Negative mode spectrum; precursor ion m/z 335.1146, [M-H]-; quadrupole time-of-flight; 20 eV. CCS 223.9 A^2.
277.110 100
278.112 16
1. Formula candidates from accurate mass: C18H16N4O3 (-1.1 ppm), C9H22ClFN4O6 (+2.0 ppm), C12H22Cl2N6O (-4.0 ppm), C18H16F4N2 (-9.2 ppm); 67 CHNOPSFCl formulas within 10 ppm
2. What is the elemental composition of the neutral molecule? C18H16N4O3
3. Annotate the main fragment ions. 277.110 C16H13N4O-
4. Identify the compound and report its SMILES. Cn1cc(-c2ccnc(C=Cc3ccc(OCC(=O)O)cc3)n2)cn1
